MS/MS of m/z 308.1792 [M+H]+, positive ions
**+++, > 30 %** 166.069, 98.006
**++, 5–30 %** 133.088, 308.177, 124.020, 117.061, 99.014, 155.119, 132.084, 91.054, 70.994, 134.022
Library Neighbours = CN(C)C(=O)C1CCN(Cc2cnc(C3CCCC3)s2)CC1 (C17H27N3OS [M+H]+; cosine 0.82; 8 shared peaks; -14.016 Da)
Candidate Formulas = C16H25N3OS (+0.3 ppm), C21H22FN (-5.5 ppm), C12H25N3O6 (-7.9 ppm); 17 CHNOPSFCl formulas within 10 ppm
Formula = C16H25N3OS
Smiles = CC(=O)NC1CCN(Cc2cnc(C3CCCC3)s2)CC1
Instrument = Bruker timsTOF Pro 2
Collision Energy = 20/40/60 eV combined
Ccs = 177.9
